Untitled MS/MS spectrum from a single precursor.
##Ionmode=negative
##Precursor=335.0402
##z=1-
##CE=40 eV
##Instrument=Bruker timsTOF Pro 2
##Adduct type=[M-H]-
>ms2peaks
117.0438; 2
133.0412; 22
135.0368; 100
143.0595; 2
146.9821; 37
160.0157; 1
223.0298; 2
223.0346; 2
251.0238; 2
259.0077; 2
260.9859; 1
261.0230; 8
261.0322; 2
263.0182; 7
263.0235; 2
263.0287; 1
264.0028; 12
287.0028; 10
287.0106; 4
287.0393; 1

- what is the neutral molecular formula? C16H11ClF2N2O2
- Substructures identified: amide, lactam, benzene ring, aryl fluoride, aryl chloride
- Structure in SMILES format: O=C1CCN(C(=O)c2ccc(F)c(Cl)c2F)c2ccccc2N1
- Record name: 5-(3-chloro-2,4-difluorobenzoyl)-2,3,4,5-tetrahydro-1H-1,5-benzodiazepin-2-one
